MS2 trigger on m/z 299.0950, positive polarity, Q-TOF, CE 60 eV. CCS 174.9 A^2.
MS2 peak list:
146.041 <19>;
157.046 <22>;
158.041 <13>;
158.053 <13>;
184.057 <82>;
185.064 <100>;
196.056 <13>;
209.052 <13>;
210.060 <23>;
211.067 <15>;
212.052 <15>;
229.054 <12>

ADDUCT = [M+H]+
FORMULA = C15H11FN4O2
GROUPS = carboxylic acid, benzene ring, pyridine, aryl fluoride
SMILES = n1(C)nncc1C=Cc1cc(C(=O)O)c2ccc(F)cc2n1
